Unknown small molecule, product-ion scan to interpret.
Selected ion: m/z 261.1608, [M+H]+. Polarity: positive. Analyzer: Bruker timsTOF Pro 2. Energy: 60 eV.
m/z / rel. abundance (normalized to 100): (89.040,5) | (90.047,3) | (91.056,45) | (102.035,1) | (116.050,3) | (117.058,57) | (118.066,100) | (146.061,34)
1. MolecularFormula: C15H20N2O2
2. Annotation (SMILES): COCC1CCCN1C(=O)c1ccc2c(c1)CCN2
